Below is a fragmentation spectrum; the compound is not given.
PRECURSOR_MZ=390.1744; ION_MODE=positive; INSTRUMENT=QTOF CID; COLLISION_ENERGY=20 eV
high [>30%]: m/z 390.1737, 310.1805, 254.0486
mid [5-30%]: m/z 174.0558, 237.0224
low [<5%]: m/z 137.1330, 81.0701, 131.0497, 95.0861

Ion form [M+H]+; neutral M computed as 390.1744 - 1.0073 = 389.1671.
For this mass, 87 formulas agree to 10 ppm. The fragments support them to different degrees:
C14H24F5N5S -0.3 ppm, 100%
C14H27N7O2S2 +0.9 ppm, 100%
C19H21F2N5O2 +2.0 ppm, 100%
C21H27NO4S +2.7 ppm, 100%
Fragment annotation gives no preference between C21H27NO4S and C14H24F5N5S; C21H27NO4S is the formula (+2.7 ppm, RDBE 9).
Interpretation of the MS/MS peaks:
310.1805 C20H24NO2+, loss of CH4O2S
254.0486 C11H12NO4S+, loss of C10H16
237.0224 C11H9O4S+, loss of C10H19N
174.0558 C10H8NO2+, loss of C11H20O2S
137.1330 C10H17+, loss of C11H11NO4S
Q: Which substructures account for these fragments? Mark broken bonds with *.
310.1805 *Cc1c(C(=O)NC2CCCCC23CCCC3)oc2ccccc12
254.0486 *NC(=O)c1oc2ccccc2c1CS(C)(=O)=O
237.0224 *C(=O)c1oc2ccccc2c1CS(C)(=O)=O
174.0558 *Cc1c(C(=O)N*)oc2ccccc12
In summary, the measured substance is CS(=O)(=O)Cc1c(C(=O)NC2CCCCC23CCCC3)oc2ccccc12, of composition C21H27NO4S.
Alternative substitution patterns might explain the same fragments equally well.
